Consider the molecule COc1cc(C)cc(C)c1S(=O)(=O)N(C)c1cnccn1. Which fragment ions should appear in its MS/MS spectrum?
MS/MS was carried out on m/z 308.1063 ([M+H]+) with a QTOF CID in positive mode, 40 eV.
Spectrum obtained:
DOMINANT	80.038 [C4H4N2+] 105.071 [C8H9+] 109.064
INTERMEDIATE	91.055 [C7H7+] 108.056 [C5H6N3+] 136.089 198.103 214.098
